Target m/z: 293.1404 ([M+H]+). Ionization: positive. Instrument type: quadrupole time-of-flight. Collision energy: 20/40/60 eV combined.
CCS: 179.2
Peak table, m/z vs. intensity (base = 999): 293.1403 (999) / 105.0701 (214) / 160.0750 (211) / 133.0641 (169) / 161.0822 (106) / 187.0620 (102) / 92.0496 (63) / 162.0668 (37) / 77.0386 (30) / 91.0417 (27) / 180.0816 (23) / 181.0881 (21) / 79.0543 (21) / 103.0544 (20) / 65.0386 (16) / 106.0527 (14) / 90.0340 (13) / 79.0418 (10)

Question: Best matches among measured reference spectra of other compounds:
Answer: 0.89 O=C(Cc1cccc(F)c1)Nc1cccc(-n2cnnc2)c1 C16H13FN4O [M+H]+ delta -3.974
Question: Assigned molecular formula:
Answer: C17H16N4O
Question: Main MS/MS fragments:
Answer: 187.0620 C9H7N4O+; 161.0822 C8H9N4+; 133.0641 C9H9O+; 105.0701 C8H9+; 92.0496 C6H6N+
Question: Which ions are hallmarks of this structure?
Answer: 77.0386 = phenyl
Question: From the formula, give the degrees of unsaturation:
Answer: 12
Question: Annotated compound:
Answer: 2-(2-methylphenyl)-N-[3-(4H-1,2,4-triazol-4-yl)phenyl]acetamide
Question: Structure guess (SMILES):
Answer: Cc1ccccc1CC(=O)Nc1cccc(-n2cnnc2)c1
